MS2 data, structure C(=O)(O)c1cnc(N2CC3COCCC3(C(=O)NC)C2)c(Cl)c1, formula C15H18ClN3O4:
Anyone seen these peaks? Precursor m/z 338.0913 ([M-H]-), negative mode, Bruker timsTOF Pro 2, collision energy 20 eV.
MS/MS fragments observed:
- TALL [30-100%]: 207.070 294.102 338.092
- MEDIUM [5-30%]: 201.104 219.070 258.126
- SHORT [0-5%]: 127.007 154.087 237.079
